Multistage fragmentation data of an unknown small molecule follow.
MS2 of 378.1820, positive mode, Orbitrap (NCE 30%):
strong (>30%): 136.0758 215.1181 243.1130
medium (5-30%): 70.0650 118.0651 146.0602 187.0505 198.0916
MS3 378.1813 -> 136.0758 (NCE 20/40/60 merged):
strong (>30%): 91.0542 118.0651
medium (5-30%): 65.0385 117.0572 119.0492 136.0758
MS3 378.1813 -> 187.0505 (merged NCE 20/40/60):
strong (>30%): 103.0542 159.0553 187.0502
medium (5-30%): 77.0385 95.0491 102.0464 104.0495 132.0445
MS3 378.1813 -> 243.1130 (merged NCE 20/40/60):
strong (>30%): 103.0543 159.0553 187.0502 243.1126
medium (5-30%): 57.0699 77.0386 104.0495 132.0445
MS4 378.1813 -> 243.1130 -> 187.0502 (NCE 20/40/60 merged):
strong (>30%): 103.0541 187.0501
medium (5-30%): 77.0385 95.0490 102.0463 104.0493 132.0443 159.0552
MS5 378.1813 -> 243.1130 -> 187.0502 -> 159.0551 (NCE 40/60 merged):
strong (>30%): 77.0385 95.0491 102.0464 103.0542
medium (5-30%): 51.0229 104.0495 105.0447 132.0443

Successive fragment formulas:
C22H24N3O3+ -(C14H14N2O2)-> C8H10NO+
C22H24N3O3+ -(C12H17NO)-> C10H7N2O2+
C22H24N3O3+ -(C8H9NO)-> C14H15N2O2+ -(C4H8)-> C10H7N2O2+ -(CO)-> C9H7N2O+
adduct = [M+H]+
formula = C22H23N3O3
smiles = CC(C)Cn1nc(CC(=O)NCC(=O)c2ccccc2)c2ccccc2c1=O
name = EiM08-38448
